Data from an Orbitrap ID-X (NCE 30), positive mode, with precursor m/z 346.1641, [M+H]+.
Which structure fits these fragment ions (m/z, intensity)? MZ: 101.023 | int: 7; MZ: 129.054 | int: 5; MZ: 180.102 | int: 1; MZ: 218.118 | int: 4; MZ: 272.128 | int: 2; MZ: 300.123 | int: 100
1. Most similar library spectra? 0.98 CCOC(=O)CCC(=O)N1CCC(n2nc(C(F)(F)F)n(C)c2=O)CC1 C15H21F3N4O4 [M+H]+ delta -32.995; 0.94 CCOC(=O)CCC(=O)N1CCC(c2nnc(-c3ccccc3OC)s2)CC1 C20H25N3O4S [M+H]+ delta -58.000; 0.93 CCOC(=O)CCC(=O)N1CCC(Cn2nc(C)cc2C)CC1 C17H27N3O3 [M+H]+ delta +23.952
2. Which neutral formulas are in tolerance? C9H21F2N7O5 (-1.2 ppm), C19H23NO5 (-2.3 ppm), C12H28FN3O3S2 (+3.5 ppm), C12H28NO8P (+4.5 ppm); 24 CHNOPSFCl formulas within 5 ppm
3. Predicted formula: C19H23NO5
4. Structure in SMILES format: CCOC(=O)CCC(=O)N1CCC2(CC1)CC(=O)c1ccccc1O2
